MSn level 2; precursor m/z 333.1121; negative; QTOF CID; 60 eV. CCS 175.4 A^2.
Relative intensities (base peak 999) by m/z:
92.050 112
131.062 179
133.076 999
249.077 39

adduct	[M-H]-
formula	C16H19ClN4O2
smiles	COC1CC(c2nc(C)c(C)[nH]2)N(C(=O)c2ccncc2Cl)C1
